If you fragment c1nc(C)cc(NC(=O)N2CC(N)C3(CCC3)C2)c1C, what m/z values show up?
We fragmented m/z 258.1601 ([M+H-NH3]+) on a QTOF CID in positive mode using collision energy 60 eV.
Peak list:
peak | m/z | relative abundance
--- | --- | ---
1 | 149.0716 | 100
2 | 77.0393 | 18
3 | 133.0405 | 14
4 | 148.0624 | 13
5 | 121.0763 | 9
6 | 94.0664 | 9
7 | 124.0760 | 8
8 | 91.0547 | 5
9 | 134.0497 | 5
10 | 79.0548 | 5
11 | 105.0453 | 5
12 | 78.0347 | 4
